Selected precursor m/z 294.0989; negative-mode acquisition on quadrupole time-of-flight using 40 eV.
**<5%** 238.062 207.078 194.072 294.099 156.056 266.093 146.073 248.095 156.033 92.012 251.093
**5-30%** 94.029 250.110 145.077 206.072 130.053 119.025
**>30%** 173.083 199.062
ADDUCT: [M-H]-
FORMULA: C15H13N5O2
FRAGMENTS: 250.110 C14H12N5-, 199.062 C10H7N4O-, 173.083 C9H9N4-, 156.056 C9H6N3-, 119.025 C6H3N2O-, 94.029 C5H4NO-
NAME: 2-hydroxy-N-[3-(5-methyl-1H-1,2,4-triazol-3-yl)phenyl]pyridine-3-carboxamide
SMILES: Cc1nc(-c2cccc(NC(=O)c3cccnc3O)c2)n[nH]1
